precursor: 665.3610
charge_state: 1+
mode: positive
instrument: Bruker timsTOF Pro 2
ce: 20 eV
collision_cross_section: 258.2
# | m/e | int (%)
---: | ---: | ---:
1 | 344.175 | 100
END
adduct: [2M+Na]+
formula: C17H24FN3O2
